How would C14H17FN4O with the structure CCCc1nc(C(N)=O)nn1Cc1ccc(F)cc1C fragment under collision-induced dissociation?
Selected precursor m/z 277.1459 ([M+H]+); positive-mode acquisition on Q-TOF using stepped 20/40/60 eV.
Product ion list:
mz,intensity,formula
77.0384,12,C6H5+
97.0452,3,C6H6F+
103.0546,12,C8H7+
123.0608,100,C8H8F+
Ion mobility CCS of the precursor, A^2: 164.2
